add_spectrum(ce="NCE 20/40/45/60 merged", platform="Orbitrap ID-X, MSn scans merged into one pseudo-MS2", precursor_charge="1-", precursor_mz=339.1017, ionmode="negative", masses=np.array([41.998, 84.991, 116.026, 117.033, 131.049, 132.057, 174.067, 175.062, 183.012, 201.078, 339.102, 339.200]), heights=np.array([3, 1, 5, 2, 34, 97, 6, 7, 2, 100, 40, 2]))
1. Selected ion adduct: [M-H]-
2. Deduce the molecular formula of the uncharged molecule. C18H17ClN4O
3. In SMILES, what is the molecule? Cc1nc2nccc(C(=O)NC3CC(c4ccc(Cl)cc4)C3)c2[nH]1
